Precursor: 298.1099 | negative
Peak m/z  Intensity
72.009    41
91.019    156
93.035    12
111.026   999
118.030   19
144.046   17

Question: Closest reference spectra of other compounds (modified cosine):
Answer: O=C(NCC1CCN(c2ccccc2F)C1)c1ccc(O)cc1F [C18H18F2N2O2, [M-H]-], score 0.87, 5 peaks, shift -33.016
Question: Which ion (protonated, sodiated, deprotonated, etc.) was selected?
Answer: [M-H]-
Question: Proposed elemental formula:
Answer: C14H18FNO5
Question: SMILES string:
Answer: CCC(Oc1ccccc1F)C(=O)NC(C(=O)O)C(C)O
Question: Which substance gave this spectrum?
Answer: (2S,3R)-2-[2-(2-fluorophenoxy)butanamido]-3-hydroxybutanoic acid
Question: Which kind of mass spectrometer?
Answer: Bruker timsTOF Pro 2
Question: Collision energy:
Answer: 60 eV
Question: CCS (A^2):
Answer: 168.2
